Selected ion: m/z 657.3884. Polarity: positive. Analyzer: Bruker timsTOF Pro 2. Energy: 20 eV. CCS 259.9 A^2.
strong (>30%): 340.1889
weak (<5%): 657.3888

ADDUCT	[2M+Na]+
FORMULA	C19H27NO3
FRAGMENTS	340.1889 C19H27NNaO3+
